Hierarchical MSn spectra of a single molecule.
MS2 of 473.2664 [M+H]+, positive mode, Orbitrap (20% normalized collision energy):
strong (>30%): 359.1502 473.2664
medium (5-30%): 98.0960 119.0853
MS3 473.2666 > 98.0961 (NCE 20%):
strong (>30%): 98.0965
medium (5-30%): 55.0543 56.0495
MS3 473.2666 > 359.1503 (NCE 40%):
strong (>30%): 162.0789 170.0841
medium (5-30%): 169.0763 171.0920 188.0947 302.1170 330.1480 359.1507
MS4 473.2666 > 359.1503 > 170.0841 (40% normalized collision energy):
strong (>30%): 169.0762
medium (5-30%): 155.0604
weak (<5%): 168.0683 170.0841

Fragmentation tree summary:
C27H33N6O2+ -(C21H21N5O2)-> C6H12N+
C27H33N6O2+ -(C6H14N2)-> C21H19N4O2+ -(C10H9N2O2)-> C11H10N2+
What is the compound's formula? C27H32N6O2. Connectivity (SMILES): C(=O)(c1cc(OC)c2c(c1)nc(-c1cc3cccnc3n1CC1CC1)n2C)N1CC(N)CCC1C.
